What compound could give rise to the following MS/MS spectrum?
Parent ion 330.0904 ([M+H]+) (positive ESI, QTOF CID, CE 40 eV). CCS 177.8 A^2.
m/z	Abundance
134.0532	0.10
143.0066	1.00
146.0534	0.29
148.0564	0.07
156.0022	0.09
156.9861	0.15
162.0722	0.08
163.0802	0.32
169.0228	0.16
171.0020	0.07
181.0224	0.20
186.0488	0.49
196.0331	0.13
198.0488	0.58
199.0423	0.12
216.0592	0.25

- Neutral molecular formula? C15H17ClFNO4
- Output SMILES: CCOC(=O)CC(=O)NC1CCOC1c1ccc(Cl)c(F)c1
